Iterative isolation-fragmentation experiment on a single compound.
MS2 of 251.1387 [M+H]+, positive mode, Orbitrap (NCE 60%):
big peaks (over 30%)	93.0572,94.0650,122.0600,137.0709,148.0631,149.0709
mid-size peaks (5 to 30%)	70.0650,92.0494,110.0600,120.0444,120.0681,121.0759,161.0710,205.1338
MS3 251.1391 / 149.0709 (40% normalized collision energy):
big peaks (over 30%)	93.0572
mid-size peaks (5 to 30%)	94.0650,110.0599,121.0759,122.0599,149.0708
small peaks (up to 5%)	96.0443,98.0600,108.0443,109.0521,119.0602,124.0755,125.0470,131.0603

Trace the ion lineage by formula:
C13H19N2O3+, minus C5H10O2 gives C8H9N2O+
Identify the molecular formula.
C13H18N2O3
Structure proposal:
Cc1cncc(C(=O)NC(CC(C)C)C(=O)O)c1
